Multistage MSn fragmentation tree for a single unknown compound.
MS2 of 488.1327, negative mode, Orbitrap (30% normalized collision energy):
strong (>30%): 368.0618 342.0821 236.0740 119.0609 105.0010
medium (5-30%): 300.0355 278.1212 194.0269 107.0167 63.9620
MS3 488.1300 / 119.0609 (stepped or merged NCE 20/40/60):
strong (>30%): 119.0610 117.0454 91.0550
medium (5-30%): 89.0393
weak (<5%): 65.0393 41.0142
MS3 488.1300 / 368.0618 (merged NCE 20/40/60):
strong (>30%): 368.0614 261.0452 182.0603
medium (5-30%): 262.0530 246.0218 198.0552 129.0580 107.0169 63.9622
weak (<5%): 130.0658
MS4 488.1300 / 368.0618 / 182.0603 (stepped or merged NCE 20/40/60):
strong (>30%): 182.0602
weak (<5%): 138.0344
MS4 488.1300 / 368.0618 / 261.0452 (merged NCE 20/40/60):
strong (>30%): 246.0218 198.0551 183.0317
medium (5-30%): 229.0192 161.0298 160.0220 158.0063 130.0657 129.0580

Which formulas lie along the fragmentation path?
C23H26N3O5S2-, minus C16H19NO5S2 gives C7H7N2-
C23H26N3O5S2-, minus C7H8N2 gives C16H18NO5S2-, minus C3H7O2S gives C13H11NO3S-
Q: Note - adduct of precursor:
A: [M-H]-
Q: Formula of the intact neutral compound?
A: C23H27N3O5S2
Q: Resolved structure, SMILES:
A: CCCS(=O)(=O)c1c(S(=O)(=O)CCC)c2c(C)cccn2c1C(=O)NN=Cc1ccccc1
